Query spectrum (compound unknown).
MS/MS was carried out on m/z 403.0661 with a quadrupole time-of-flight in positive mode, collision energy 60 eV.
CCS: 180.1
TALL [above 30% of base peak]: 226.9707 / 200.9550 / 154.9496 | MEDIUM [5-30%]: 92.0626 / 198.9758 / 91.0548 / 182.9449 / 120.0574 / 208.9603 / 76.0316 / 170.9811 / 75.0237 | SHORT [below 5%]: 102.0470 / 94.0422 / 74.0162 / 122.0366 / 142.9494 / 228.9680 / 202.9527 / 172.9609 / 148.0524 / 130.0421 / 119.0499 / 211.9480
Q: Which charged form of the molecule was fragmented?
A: [M+H]+
Q: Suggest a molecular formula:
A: C19H19BrN2O3
Q: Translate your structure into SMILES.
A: c12ccccc1N(Cc1cc3c(cc1Br)OCCO3)CCC(=O)N2C
